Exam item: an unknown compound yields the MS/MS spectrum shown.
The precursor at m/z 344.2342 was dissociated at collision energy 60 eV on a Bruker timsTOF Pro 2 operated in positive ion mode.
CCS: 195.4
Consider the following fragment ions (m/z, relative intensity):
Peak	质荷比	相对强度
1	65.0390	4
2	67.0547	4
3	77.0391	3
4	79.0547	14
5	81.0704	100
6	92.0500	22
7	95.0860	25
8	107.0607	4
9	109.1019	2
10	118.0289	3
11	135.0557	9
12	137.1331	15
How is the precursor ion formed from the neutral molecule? [M+H]+. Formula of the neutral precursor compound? C20H29N3O2. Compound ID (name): N2,N2,6-trimethyl-N5-{1,7,7-trimethylbicyclo[2.2.1]heptan-2-yl}pyridine-2,5-dicarboxamide. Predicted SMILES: Cc1nc(C(=O)N(C)C)ccc1C(=O)NC1CC2CCC1(C)C2(C)C.
